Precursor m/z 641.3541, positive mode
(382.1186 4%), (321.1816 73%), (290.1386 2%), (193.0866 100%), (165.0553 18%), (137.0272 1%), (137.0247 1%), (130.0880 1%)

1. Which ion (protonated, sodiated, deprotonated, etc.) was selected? [2M+H]+
2. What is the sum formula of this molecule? C17H24N2O4
3. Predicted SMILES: CCOc1ccc(C(=O)NC2CCC(=O)N(C)C2)cc1OCC
4. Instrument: Bruker timsTOF Pro 2
5. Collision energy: stepped 20/40/60 eV
6. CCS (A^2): 243.5
